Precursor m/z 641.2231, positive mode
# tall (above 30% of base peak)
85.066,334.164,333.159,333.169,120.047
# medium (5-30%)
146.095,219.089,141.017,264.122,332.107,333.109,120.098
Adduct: [2M+Na]+
Formula: C16H17F2NO3
Fragments: 146.095 C8H13NNa+; 85.066 C5H9O+
Smiles: O=C(O)C1CC2CCCCC2N1C(=O)c1cccc(F)c1F
Name: 1-(2,3-difluorobenzoyl)-octahydro-1H-indole-2-carboxylic acid
Instrument: Bruker timsTOF Pro 2
Collision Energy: 60 eV
Ccs: 244.3
